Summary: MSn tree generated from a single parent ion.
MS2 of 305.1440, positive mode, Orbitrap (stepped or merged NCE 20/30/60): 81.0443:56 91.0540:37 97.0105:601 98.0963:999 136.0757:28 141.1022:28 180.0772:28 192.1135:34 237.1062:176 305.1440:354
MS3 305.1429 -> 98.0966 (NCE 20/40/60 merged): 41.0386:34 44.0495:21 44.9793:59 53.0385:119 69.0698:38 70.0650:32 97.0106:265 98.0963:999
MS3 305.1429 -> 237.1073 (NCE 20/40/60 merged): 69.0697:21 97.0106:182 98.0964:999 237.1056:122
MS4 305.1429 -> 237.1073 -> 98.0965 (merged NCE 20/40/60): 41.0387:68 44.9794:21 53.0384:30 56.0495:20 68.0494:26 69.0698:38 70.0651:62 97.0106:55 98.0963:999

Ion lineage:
C15H21N4OS+ -(C9H9N3OS)-> C6H12N+
C15H21N4OS+ -(C3H4N2)-> C12H17N2OS+ -(C6H5NOS)-> C6H12N+
Which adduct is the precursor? [M+H]+
Which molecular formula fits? C15H20N4OS
Structure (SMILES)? n1(CC2CCN(C(=O)NCc3cccs3)CC2)ccnc1
